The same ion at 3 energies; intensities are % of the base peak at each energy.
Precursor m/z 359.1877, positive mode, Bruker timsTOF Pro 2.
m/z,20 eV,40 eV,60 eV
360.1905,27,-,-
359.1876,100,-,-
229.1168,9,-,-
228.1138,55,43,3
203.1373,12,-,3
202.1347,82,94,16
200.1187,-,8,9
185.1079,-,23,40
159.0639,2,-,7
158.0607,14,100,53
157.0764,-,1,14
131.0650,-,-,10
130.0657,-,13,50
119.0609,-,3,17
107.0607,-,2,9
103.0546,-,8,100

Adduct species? [M+H]+
Fragmentation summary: 228.1138 C13H14N3O+; 202.1347 C12H16N3+; 185.1079 C12H13N2+; 158.0607 C10H8NO+; 157.0764 C10H9N2+; 130.0657 C9H8N+; 119.0609 C7H7N2+
What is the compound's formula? C22H22N4O
Structure, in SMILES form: n1c(C2CCN(C(=O)c3cc4ccc(C)cc4[nH]3)CC2)[nH]c2ccccc12
